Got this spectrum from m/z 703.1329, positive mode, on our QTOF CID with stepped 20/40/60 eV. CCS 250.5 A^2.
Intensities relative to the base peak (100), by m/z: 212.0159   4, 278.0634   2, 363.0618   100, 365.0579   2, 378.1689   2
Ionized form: [2M+Na]+
Uncharged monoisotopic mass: 340.0715
Molecular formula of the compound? C15H17FN2O2S2
Any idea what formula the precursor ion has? C30H34F2N4NaO4S4+
